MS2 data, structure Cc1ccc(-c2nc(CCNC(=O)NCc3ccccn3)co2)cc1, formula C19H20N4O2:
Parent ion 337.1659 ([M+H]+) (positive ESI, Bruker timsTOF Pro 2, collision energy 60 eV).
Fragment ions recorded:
# over 30%
92.0499,119.0500
# 5 to 30%
118.0656,91.0549,109.0765,158.0968,131.0862,135.0559
# up to 5%
174.0921,143.0737,117.0703
CCS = 177.6
